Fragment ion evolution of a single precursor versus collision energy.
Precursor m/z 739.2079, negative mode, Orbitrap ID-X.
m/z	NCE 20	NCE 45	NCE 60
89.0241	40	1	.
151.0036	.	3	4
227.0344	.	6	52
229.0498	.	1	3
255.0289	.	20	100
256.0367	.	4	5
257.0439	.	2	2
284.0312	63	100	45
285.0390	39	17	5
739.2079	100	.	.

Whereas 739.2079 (C33H39O19-) is the most intense fragment under gentle conditions, 255.0289 (C14H7O5-) prevails under harsh ones.
ADDUCT: [M-H]-
FRAGMENTS: 285.0390 C15H9O6-, 284.0312 C15H8O6-, 255.0289 C14H7O5-, 89.0241 C3H5O3-
FORMULA: C33H40O19
CLASS: Flavonoid glycosides
SMILES: CC1OC(OCC2OC(Oc3c(-c4ccc(O)cc4)oc4cc(O)cc(O)c4c3=O)C(OC3OC(C)C(O)C(O)C3O)C(O)C2O)C(O)C(O)C1O
NAME: Clitorin
